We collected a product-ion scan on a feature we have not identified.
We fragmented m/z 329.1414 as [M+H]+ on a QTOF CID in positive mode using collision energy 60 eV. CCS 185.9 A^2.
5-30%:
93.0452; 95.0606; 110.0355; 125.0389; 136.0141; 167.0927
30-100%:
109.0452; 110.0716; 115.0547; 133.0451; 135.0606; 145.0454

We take [M+H]+, so the intact neutral weighs 329.1414 - 1.0073 = 328.1341 Da.
Formula: C17H17FN4O2, +1.7 ppm, RDBE 11 (one of 51 candidates at 10 ppm).
Peak-by-peak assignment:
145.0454 C10H6F+, loss of C7H12N4O2
135.0606 C9H8F+, loss of C8H10N4O2
133.0451 C9H6F+, loss of C8H12N4O2
125.0389 C10H5+, loss of C7H13FN4O2
115.0547 C9H7+, loss of C8H11FN4O2
110.0716 C5H8N3+, loss of C12H10FNO2
110.0355 C4H4N3O+, loss of C13H14FNO
109.0452 C7H6F+, loss of C10H12N4O2; fluorobenzyl
93.0452 C5H5N2+, loss of C12H13FN2O2
This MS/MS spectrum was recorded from CN1CCn2nc(NC(=O)C3CC3c3ccc(F)cc3)cc2C1=O, which has the formula C17H17FN4O2.
